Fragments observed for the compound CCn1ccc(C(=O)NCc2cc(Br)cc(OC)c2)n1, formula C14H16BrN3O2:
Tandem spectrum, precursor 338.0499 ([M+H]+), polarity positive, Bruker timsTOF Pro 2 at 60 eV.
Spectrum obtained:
77.039: 91; 89.039: 337; 90.047: 534
91.055: 487; 95.025: 999; 105.034: 141
119.050: 21; 120.058: 158; 123.056: 383
155.958: 29; 168.965: 278; 183.953: 22
198.976: 256
CCS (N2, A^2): 176.3
